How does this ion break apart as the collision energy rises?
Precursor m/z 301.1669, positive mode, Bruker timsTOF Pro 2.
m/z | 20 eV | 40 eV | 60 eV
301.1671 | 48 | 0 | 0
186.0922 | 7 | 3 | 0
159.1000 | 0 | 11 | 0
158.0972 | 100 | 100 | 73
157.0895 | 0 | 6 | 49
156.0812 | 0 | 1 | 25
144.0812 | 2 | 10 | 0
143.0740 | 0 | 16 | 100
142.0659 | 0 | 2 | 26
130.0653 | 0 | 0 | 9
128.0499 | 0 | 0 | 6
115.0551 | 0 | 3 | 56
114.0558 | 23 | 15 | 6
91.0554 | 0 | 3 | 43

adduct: [M+H]+
formula: C16H20N4O2
smiles: Cc1ccc(-n2nnc(CC(=O)N3CCOCC3)c2C)cc1
